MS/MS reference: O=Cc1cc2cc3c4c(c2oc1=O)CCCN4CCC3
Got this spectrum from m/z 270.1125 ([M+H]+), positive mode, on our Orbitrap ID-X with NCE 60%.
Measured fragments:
m/z 相対強度 帰属
158.0963 12
170.0967 5 C12H12N+
171.0679 3 C11H9NO+
184.1121 58 C13H14N+
186.0913 47 C12H12NO+
186.1278 26
196.1121 5 C14H14N+
198.1278 6 C14H16N+
212.1071 72 C14H14NO+
213.1143 13 C14H15NO+
214.0863 24 C13H12NO2+
214.1226 8 C14H16NO+
240.1021 14 C15H14NO2+
241.1089 10 C15H15NO2+
242.0818 5 C14H12NO3+
242.1176 35 C15H16NO2+
268.0971 100
270.1127 48 C16H16NO3+
